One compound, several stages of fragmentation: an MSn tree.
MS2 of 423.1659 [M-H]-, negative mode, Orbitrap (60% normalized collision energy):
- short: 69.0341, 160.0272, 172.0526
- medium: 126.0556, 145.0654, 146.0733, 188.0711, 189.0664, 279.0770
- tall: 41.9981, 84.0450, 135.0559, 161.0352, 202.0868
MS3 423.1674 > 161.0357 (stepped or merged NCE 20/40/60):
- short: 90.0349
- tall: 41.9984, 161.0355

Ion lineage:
C22H23N4O5- -(C14H18N2O3)-> C8H5N2O2-
FORMULA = C22H24N4O5
SMILES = COc1ccc(C2C(C(=O)Nc3cccc(C(=O)NC(N)=O)c3)CCC(=O)N2C)cc1
